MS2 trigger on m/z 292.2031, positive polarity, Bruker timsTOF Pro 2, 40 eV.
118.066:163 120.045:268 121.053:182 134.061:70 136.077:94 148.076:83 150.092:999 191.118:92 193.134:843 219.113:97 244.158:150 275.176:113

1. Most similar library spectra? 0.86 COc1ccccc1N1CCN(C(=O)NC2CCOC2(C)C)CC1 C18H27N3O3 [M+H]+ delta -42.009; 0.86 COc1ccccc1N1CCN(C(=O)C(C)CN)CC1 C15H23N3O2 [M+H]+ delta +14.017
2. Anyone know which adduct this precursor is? [M+H]+
3. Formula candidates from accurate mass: C13H26FN3O3 (0.0 ppm), C14H30NO3P (-1.7 ppm), C16H25N3O2 (+3.9 ppm), C21H25N (-9.9 ppm); 10 CHNOPSFCl formulas within 10 ppm
4. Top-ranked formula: C16H25N3O2
5. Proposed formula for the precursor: C16H26N3O2+
6. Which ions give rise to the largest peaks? 193.134 C11H17N2O+; 150.092 C9H12NO+; 121.053 C7H7NO+; 120.045 C7H6NO+; 118.066 C8H8N+
7. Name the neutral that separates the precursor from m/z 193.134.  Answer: C5H9NO
8. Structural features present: amide; methoxy; primary amine; aniline nitrogen; benzene ring; piperazine
9. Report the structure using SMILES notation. COc1ccccc1N1CCN(C(=O)C(C)(C)CN)CC1
